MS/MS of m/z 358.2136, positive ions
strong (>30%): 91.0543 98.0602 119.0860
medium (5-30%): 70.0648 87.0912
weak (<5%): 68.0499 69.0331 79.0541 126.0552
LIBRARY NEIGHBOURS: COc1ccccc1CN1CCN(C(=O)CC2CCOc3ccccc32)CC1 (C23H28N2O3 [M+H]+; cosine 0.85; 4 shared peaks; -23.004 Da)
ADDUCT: [M+H]+
NEUTRAL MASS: 357.2052
CANDIDATE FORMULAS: C12H29ClFN7O2 (+2.2 ppm), C20H27N3O3 (+3.0 ppm), C11H32N7O2PS (-3.5 ppm), C18H24FN7 (-3.9 ppm), C10H25F2N9O3 (+4.1 ppm); 41 CHNOPSFCl formulas within 10 ppm
FORMULA: C20H27N3O3
FRAGMENTS: 119.0860 C9H11+, 98.0602 C5H8NO+, 87.0912 C4H11N2+, 70.0648 C4H8N+, 69.0331 C4H5O+
SMILES: CC(C)(C(=O)N1CCN(C(=O)CN2CCCC2=O)CC1)c1ccccc1
NAME: 1-{2-[4-(2-methyl-2-phenylpropanoyl)piperazin-1-yl]-2-oxoethyl}pyrrolidin-2-one
INSTRUMENT: Bruker timsTOF Pro 2
COLLISION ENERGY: 60 eV
CCS: 183.2
